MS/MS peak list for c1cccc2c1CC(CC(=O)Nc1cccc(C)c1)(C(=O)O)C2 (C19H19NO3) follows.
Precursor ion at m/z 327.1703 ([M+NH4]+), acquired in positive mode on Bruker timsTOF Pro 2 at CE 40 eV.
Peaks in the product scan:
200.071[100]|128.108[31]|172.077[7]|144.082[5]|156.081[2]
Ion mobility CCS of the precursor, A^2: 179.7
